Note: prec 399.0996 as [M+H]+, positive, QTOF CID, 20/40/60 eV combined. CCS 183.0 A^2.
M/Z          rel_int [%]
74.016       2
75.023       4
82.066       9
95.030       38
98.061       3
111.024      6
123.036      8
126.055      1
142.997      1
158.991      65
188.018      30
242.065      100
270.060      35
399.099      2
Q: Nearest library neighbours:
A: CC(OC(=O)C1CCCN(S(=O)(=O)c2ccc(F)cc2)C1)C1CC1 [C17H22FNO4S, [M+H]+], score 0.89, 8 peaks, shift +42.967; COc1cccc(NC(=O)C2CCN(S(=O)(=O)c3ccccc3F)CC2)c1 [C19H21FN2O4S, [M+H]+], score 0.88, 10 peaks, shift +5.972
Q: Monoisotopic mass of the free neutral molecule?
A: 398.0912
Q: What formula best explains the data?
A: C18H17F3N2O3S
Q: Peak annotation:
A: 270.060 C12H13FNO3S+; 158.991 C6H4FO2S+; 95.030 C6H4F+
Q: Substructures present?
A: amide; sulfonamide; benzene ring; piperidine; aryl fluoride
Q: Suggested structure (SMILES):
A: O=C(Nc1cccc(F)c1F)C1CCN(S(=O)(=O)c2ccccc2F)CC1
